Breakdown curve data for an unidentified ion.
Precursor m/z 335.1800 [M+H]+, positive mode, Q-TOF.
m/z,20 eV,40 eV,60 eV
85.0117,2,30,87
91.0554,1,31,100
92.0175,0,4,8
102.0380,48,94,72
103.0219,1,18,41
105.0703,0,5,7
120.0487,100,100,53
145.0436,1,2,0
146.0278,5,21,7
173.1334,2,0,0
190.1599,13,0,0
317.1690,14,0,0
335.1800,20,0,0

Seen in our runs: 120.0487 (C4H10NOS+) tops the low-energy scan, 91.0554 (C7H7+) tops the high-energy scan.
- Assign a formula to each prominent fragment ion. 317.1690 C18H25N2OS+, 190.1599 C13H20N+, 146.0278 C5H8NO2S+, 120.0487 C4H10NOS+, 103.0219 C4H7OS+, 102.0380 C4H8NS+, 91.0554 C7H7+, 85.0117 C4H5S+
- From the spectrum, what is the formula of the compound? C18H26N2O2S
- Connectivity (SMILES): O=C(NCC1(Cc2ccccc2)CCCC1)NC1CCS(=O)C1
